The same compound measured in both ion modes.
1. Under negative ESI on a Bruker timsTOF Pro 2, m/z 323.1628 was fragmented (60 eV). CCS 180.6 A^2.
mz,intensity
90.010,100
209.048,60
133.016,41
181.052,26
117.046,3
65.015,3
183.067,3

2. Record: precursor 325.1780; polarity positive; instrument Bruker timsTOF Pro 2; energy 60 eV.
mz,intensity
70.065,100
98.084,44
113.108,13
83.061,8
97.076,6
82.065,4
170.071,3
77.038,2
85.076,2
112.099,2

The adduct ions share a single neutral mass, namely 324.1701 from 323.1628 as [M-H]-, 324.1707 from 325.1780 as [M+H]+.
FORMULA	C17H20N6O
FRAGMENTS	from the [M+H]+ precursor, 113.108 C6H13N2+, 98.084 C5H10N2+, 97.076 C5H9N2+, 83.061 C4H7N2+, 70.065 C4H8N+
SMILES	CN1CCN(CC(=O)Nc2c(C#N)cnn2-c2ccccc2)CC1
NAME	N-(4-cyano-1-phenyl-1H-pyrazol-5-yl)-2-(4-methylpiperazin-1-yl)acetamide
